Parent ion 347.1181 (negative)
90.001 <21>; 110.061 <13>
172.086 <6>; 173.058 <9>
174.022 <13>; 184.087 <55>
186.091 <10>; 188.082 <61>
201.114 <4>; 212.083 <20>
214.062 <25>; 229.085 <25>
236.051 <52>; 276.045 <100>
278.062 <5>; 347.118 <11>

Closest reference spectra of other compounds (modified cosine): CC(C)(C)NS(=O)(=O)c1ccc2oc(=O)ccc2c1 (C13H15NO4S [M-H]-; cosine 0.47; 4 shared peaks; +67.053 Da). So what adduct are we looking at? [M-H]-. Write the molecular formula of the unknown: C16H20N4O3S. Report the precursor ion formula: C16H19N4O3S-. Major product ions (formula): 276.045 C12H10N3O3S-; 236.051 C10H10N3O2S-; 90.001 C2H4NOS-. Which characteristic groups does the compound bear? amide, sulfone, benzene ring. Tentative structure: Cc1ccccc1-c1nnc(S(=O)(=O)CC(=O)N(C)C2CC2)n1C. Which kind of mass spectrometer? Bruker timsTOF Pro 2. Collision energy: 40 eV. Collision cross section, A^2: 184.0.
